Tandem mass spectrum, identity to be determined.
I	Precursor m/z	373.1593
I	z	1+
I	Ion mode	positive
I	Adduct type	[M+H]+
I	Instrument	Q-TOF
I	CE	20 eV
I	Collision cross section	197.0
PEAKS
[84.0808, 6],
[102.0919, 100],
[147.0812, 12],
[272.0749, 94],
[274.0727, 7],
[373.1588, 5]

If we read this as [M+H]+, the neutral should be 373.1593 - 1.0073 = 372.1520 Da.
92 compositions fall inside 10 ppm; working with C20H24N2O3S (+3.4 ppm; RDBE 10).
Fragment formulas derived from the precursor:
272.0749 C15H14NO2S+, loss of C5H11NO
147.0812 C10H11O+, loss of C10H14N2O2S
102.0919 C5H12NO+, loss of C15H13NO2S
84.0808 C5H10N+, loss of C15H15NO3S; tetrahydropyridinium (piperidine type)
ID: N1(C(=O)c2ccsc2NC(=O)c2ccc(C(C)C)cc2)CCC(O)CC1  FORMULA: C20H24N2O3S
